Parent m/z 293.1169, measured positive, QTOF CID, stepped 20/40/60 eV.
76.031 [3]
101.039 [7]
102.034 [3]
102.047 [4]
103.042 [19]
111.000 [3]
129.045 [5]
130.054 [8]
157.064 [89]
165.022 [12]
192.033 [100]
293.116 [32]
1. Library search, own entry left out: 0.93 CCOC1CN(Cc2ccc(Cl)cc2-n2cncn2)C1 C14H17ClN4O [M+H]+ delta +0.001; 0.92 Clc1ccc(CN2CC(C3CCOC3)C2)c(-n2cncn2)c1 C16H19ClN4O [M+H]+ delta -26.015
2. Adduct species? [M+H]+
3. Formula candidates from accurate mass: C17H18F2S (-0.4 ppm), C10H18FN4O3P (-1.5 ppm), C14H17ClN4O (+1.8 ppm), C15H20N2S2 (+9.7 ppm); 41 CHNOPSFCl formulas within 10 ppm
4. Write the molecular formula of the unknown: C14H17ClN4O
5. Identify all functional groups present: alcohol, tertiary amine, benzene ring, aryl chloride
6. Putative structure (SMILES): OCCC1CN(Cc2ccc(Cl)cc2-n2cncn2)C1
7. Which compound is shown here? 2-(1-{[4-chloro-2-(1H-1,2,4-triazol-1-yl)phenyl]methyl}azetidin-3-yl)ethan-1-ol
